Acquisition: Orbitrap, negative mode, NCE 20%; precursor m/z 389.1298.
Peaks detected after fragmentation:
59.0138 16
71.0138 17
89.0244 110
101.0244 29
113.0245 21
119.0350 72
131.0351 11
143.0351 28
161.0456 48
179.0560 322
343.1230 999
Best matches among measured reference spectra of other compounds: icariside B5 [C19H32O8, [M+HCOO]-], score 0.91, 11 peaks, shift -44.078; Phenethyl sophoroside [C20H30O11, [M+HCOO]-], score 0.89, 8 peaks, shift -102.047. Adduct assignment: [M+HCOO]-. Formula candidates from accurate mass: C12H23F3N4S2 (-0.1 ppm), C12H24O11 (-0.8 ppm), C15H14F2N8 (+1.9 ppm), C16H22ClF5 (-4.1 ppm), C9H16F4N8O2 (-4.8 ppm); 35 CHNOPSFCl formulas within 5 ppm. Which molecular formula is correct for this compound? C12H24O11. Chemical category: Fatty acyl glycosides. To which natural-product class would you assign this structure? Carbohydrates > Saccharides. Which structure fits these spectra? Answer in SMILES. OCC(O)C(O)C(OC1OC(CO)C(O)C(O)C1O)C(O)CO.
